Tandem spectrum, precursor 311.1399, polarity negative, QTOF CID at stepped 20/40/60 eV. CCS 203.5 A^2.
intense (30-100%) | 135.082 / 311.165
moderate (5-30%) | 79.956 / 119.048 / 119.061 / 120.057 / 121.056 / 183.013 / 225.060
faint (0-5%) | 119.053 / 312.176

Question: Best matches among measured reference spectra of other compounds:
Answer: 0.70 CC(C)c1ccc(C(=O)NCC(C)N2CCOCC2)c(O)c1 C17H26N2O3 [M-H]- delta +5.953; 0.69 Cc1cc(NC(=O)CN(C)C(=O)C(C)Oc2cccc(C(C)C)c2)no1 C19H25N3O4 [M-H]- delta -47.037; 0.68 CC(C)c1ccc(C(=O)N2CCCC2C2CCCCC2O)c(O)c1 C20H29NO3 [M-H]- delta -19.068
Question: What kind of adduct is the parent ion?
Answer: [M-H]-
Question: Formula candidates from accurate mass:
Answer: C18H20N2O3 (-0.7 ppm), C15H24ClF3O (+1.3 ppm), C18H23ClF2 (+4.9 ppm), C18H20F4 (-9.4 ppm); 37 CHNOPSFCl formulas within 10 ppm
Question: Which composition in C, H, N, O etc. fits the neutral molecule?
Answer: C18H20N2O3
Question: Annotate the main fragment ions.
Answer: 121.056 C7H7NO-; 119.053 C8H7O-
Question: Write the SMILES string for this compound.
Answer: COc1ccc2c(c1)CCCN(C(C(=O)O)c1cccnc1)C2
